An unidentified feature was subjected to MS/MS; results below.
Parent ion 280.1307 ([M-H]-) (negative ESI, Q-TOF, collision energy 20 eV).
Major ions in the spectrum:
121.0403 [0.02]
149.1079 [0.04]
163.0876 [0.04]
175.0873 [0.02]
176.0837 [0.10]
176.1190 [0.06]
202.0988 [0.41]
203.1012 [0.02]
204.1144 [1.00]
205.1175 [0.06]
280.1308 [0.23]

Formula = C13H19N3O4
Smiles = COCC1(C(=O)O)CCCN1C(=O)c1cn(C)nc1C
Name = 1-(1,3-dimethyl-1H-pyrazole-4-carbonyl)-2-(methoxymethyl)pyrrolidine-2-carboxylic acid
